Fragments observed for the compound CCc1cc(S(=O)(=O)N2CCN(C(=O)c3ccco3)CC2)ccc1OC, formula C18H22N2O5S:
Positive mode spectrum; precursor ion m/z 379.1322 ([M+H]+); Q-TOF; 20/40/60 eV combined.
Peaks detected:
[95.0132,39], [103.0546,40], [105.0703,44], [135.0811,69], [151.0760,31]
[179.0822,30], [199.0429,100], [379.1332,85]
Ion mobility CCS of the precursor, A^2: 190.0
